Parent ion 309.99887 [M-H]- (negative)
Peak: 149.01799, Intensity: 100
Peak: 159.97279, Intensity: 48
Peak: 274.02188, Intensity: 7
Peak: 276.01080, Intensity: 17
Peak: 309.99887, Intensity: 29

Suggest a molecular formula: C13H11Cl2N3S
Which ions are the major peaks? 274.02188 C13H9ClN3S-, 159.97279 C6H4Cl2N-, 149.01799 C7H5N2S-
Functional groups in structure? aniline nitrogen, benzene ring, pyridine, aryl chloride
Give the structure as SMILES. S=C(NCc1ccncc1)Nc1ccc(Cl)cc1Cl
What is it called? 1-(2,4-dichlorophenyl)-3-(pyridin-4-ylmethyl)thiourea
Instrument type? Orbitrap ID-X
Collision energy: NCE 15
